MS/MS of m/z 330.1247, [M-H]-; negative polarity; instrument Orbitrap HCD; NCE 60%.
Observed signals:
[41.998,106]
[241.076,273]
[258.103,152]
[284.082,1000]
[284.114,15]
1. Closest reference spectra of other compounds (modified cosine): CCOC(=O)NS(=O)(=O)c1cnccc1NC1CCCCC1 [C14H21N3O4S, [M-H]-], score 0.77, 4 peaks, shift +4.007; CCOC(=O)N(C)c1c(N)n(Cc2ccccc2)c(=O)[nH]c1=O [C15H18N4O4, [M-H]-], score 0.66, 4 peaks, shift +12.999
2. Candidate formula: C20H17N3O2
3. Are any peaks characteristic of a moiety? 41.998 = cyanate
4. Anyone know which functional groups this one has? carbamate; benzene ring; pyridine; indole
5. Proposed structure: CCOC(=O)Nc1cccc(-c2nccc3c2[nH]c2ccccc23)c1
